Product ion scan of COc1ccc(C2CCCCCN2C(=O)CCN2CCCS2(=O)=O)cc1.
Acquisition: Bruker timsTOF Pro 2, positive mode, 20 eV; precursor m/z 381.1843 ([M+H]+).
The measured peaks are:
strong (>30%): 206.155 [C13H20NO+] 381.185 [C19H29N2O4S+]
medium (5-30%): 121.065 [C8H9O+] 134.027 [C4H8NO2S+] 189.128 [C13H17O+] 216.102 [C13H14NO2+] 273.128 [C12H21N2O3S+]
weak (<5%): 193.064 [C6H13N2O3S+]
